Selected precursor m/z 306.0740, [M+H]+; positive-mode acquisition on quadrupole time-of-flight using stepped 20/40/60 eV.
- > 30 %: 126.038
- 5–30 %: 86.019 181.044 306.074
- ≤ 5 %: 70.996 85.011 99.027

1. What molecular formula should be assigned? C14H15N3OS2
2. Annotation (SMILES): Cc1nc(Cn2cnc3sc(C)c(C)c3c2=O)sc1C
